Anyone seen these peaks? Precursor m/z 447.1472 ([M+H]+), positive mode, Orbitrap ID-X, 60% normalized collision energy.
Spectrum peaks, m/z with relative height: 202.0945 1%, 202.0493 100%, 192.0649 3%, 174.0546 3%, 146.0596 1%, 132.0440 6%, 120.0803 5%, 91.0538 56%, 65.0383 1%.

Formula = C24H22N4O3S
Smiles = c1cc(C(=O)Nc2nc3c(s2)CN(Cc2ccccc2)CC3)cc(N2C(=O)CCC2=O)c1
